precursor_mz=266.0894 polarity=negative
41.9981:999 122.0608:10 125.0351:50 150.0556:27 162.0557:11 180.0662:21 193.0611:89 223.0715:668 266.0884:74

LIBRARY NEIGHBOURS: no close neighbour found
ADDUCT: [M-H]-
FORMULA: C10H13N5O4
FRAGMENTS: 223.0715 C10H11N2O4-; 193.0611 C9H9N2O3-; 125.0351 C5H5N2O2-; 41.9981 CNO-
DIAGNOSTIC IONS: 41.9981 = cyanate
CLASS: Nucleosides, nucleotides, and analogues > Pyrimidine nucleosides > Pyrimidine 2,3-dideoxyribonucleosides
SMILES: Cc1cn(C2CC(N=[N+]=[N-])C(CO)O2)c(=O)[nH]c1=O
NAME: zidovudine [azt]
INSTRUMENT: Orbitrap ID-X
COLLISION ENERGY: 20% (normalized)
